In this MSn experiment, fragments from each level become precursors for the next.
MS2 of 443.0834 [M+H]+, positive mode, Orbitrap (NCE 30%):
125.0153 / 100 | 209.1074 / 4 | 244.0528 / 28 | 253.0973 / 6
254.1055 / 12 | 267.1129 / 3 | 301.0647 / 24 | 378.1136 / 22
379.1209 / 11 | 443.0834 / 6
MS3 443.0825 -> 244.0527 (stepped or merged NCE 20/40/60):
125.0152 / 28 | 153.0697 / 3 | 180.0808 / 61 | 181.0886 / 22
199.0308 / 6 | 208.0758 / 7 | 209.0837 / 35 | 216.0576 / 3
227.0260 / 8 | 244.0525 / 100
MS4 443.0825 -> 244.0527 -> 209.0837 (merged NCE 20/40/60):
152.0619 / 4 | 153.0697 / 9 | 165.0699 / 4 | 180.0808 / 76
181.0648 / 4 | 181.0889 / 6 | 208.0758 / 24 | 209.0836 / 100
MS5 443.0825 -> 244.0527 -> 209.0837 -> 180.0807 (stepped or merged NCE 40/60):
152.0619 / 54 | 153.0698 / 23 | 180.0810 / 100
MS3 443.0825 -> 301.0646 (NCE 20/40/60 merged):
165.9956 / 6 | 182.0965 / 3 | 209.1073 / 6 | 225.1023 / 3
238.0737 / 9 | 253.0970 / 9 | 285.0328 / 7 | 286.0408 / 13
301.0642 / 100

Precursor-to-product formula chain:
C22H20ClN2O4S+ -(C7H7ClO)-> C15H13N2O3S+
1. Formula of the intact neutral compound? C22H19ClN2O4S
2. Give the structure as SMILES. Cc1ccc2c(c1)N(C)C(=O)c1cc(NS(=O)(=O)Cc3ccccc3Cl)ccc1O2
